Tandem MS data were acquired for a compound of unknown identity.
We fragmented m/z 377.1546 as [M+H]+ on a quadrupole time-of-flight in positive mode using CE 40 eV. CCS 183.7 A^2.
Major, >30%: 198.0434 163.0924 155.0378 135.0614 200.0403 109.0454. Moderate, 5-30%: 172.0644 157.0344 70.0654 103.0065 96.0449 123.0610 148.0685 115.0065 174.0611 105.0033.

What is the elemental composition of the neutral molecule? C19H22ClFN4O
Structure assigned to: 3-(4-chloro-1H-pyrazol-1-yl)-N-({1-[(4-fluorophenyl)methyl]cyclopropyl}methyl)pyrrolidine-1-carboxamide
Tentative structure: O=C(NCC1(Cc2ccc(F)cc2)CC1)N1CCC(n2cc(Cl)cn2)C1
